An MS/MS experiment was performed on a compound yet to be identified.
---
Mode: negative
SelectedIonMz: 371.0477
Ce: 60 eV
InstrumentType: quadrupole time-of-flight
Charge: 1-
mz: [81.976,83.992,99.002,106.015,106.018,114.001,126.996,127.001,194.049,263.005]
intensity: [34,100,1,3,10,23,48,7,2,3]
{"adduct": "[M+HCOO]-", "formula": "C14H15ClN2O3S", "smiles": "O=C(NCC(CO)c1ccc(Cl)cc1)c1csc(CO)n1"}
